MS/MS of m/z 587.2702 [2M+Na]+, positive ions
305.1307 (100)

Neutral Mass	282.1402
Formula	C14H22N2O2S
Instrument	Bruker timsTOF Pro 2
Collision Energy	20 eV
Ccs	246.9
